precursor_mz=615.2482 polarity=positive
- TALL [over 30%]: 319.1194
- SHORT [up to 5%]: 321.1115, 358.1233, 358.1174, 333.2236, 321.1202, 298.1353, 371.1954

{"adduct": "[2M+Na]+", "formula": "C15H21ClN2O2", "instrument": "Bruker timsTOF Pro 2", "collision_energy": "20 eV", "ccs": "242.1"}
